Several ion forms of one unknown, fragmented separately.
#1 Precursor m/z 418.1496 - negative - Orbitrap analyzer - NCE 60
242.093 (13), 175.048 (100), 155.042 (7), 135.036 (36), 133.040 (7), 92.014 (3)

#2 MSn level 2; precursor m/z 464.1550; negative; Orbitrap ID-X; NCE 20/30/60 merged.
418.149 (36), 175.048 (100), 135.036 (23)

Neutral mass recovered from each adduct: 419.1569 from 418.1496 as [M-H]-; 419.1568 from 464.1550 as [M+HCOO]-.
{"formula": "C20H20F3N5O2", "fragments": "from the [M-H]- precursor, 242.093 C13H12N3O2-", "smiles": "CN(c1ncccc1C(F)(F)F)C1CCCN(C(=O)c2cc(-c3ccco3)[nH]n2)C1"}
